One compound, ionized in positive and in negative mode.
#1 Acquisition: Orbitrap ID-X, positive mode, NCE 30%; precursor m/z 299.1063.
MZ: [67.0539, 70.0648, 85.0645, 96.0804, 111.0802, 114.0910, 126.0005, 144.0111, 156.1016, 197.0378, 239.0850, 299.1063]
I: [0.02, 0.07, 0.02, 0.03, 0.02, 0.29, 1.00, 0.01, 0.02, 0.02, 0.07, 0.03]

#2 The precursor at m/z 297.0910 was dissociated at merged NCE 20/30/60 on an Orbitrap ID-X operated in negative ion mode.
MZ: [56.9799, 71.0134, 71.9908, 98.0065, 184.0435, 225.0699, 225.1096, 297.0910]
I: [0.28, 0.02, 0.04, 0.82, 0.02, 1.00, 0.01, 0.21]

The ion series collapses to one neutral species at 298.0990 from 299.1063 as [M+H]+; 298.0983 from 297.0910 as [M-H]-.
Q: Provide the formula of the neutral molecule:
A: C13H18N2O4S
Q: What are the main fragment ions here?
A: from the [M+H]+ precursor, 239.0850 C11H15N2O2S+; 126.0005 C5H4NOS+; 114.0910 C6H12NO+; 70.0648 C4H8N+
Q: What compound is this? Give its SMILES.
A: C(CC(=O)O)N(CC1CCCO1)C(=O)c1csnc1C
